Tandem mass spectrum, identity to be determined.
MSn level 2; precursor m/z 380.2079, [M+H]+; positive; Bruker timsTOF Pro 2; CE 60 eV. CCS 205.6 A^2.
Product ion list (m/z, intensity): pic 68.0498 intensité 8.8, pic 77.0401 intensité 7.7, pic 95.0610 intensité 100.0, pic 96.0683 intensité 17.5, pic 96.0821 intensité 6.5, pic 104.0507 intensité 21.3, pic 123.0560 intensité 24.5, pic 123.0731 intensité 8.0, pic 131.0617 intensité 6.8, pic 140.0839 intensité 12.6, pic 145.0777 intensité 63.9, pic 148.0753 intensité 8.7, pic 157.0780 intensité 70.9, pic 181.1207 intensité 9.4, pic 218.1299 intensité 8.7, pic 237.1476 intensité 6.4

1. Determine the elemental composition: C21H25N5O2
2. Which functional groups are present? amide; alcohol; benzene ring; imidazole
3. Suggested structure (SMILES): Cn1cncc1CC(=O)NC1CC(Cn2ccnc2-c2ccccc2)CC1O
